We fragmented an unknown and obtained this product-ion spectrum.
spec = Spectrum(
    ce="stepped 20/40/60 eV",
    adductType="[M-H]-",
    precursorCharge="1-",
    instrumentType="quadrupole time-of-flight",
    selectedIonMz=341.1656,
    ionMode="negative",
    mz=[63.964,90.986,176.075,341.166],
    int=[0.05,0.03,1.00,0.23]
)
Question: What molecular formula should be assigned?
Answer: C15H26N4O3S
Question: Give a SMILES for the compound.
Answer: CC(C)(C)n1cc(NC(=O)N2CCC(C)(C)S(=O)(=O)CC2)cn1
